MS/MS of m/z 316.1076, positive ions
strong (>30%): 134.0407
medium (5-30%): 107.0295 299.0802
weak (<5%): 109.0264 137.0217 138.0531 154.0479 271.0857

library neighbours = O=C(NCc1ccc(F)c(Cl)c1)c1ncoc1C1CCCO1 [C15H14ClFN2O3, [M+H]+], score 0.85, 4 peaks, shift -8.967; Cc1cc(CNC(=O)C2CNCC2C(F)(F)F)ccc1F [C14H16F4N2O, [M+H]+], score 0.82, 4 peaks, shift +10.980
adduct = [M+H]+
neutral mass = 315.0995
candidate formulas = C9H11F2N9O2 (-0.2 ppm), C14H13F4N3O (+2.7 ppm), C10H20F2N3O2PS (+6.8 ppm), C8H19Cl2N7O2 (+8.2 ppm); 50 CHNOPSFCl formulas within 10 ppm
formula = C14H13F4N3O
fragments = 299.0802 C14H11F4N2O+, 137.0217 C5H4F3O+, 134.0407 C5H6F2NO+, 107.0295 C7H4F+
smiles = C1(C(N)=O)CN(Cc2cc(C#N)ccc2F)CC1C(F)(F)F
instrument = Bruker timsTOF Pro 2
collision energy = 40 eV
ccs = 167.5
